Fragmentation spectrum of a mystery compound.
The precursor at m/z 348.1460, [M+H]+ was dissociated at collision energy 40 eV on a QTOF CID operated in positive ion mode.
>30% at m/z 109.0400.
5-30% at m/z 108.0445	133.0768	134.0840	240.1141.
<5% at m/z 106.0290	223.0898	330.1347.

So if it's [M+H]+, the molecule itself is 348.1460 - 1.0073 = 347.1387 Da.
10 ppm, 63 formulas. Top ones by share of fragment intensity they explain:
C19H17N5O2 +1.4 ppm, 100%
C16H18FN5O3 -1.9 ppm, 100%
C11H21N7O4S +3.3 ppm, 100%
Tie-break: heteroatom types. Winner C19H17N5O2 (+1.4 ppm, RDBE 14); runner-up C16H18FN5O3 needs more element kinds.
Explaining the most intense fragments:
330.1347 C19H16N5O+, loss of water (H2O)
240.1141 C14H14N3O+, loss of C5H4N2O
134.0840 C8H10N2+, loss of C11H8N3O2
133.0768 C8H9N2+, loss of C11H9N3O2
109.0400 C5H5N2O+, loss of C14H13N3O
108.0445 C6H6NO+, loss of C13H12N4O
106.0290 C6H4NO+, loss of C13H14N4O
Likely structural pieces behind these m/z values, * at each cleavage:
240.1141 *Nc1ccc2c(c1)CCN2C(=O)c1cccnc1
134.0840 *Nc1ccc2c(c1)CCN2*
133.0768 *Nc1ccc2c(c1)CCN2*
109.0400 *C(=O)c1cc(C)n[nH]1
The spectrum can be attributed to 3-methyl-N-[1-(pyridine-3-carbonyl)-2,3-dihydro-1H-indol-5-yl]-1H-pyrazole-5-carboxamide, C19H17N5O2, Cc1cc(C(=O)Nc2ccc3c(c2)CCN3C(=O)c2cccnc2)[nH]n1.
